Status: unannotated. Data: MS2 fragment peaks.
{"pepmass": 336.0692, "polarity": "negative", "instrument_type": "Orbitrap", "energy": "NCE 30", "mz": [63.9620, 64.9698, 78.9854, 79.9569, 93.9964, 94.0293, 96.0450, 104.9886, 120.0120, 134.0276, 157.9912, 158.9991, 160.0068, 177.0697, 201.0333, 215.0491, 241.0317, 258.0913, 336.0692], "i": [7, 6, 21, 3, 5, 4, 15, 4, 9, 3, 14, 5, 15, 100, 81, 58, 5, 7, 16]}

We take [M-H]-, so the intact neutral weighs 336.0692 + 1.0073 = 337.0765 Da.
At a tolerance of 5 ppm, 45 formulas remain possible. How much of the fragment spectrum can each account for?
C11H19N3O5S2 -0.4 ppm, 100%
C13H16N5O2PS +0.7 ppm, 99%
C9H13F2N7O3S -1.2 ppm, 100%
C12H12FN7O2S +2.2 ppm, 88%
C10H17FN5O3PS -2.7 ppm, 100%
Tied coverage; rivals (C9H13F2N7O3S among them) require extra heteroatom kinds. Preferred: C11H19N3O5S2, -0.4 ppm, RDBE 4.
Reading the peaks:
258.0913 C10H16N3O3S-, loss of CH2O2S
215.0491 C8H11N2O3S-, loss of C3H7NO2S
201.0333 C7H9N2O3S-, loss of C4H9NO2S
177.0697 C6H13N2O2S-, loss of C5H5NO3S
160.0068 C5H6NO3S-, loss of C6H12N2O2S
157.9912 C5H4NO3S-, loss of C6H14N2O2S
120.0120 C3H6NO2S-, loss of C8H12N2O3S
96.0450 C5H6NO-, loss of C6H12N2O4S2
78.9854 CH3O2S-, loss of C10H15N3O3S
Putative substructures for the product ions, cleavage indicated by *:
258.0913 *N1CCN(S(=O)(=O)Cc2cc(C)no2)CC1C
177.0697 *N1CCN(S(C)(=O)=O)C(C)C1
160.0068 *S(=O)(=O)Cc1cc(C)no1
157.9912 *S(=O)(=O)Cc1cc(C)no1
These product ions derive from Cc1cc(CS(=O)(=O)N2CCN(S(C)(=O)=O)C(C)C2)on1, molecular formula C11H19N3O5S2.
